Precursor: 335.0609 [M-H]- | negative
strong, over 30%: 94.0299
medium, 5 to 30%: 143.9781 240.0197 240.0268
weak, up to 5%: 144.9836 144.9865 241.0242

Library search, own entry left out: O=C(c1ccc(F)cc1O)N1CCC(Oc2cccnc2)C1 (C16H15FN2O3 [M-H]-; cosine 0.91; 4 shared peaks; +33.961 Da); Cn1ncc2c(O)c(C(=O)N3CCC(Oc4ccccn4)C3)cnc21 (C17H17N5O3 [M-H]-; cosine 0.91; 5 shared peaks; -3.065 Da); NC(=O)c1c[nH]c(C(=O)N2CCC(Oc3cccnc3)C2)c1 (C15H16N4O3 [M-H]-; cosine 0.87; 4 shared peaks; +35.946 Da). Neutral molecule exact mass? 336.0677. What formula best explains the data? C16H14ClFN2O3. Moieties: amide; phenol; benzene ring; pyridine; pyrrolidine; aryl fluoride; aryl chloride. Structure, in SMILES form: O=C(c1cc(F)cc(Cl)c1O)N1CCC(Oc2ccccn2)C1. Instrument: Bruker timsTOF Pro 2. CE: 40 eV. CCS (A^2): 174.4.
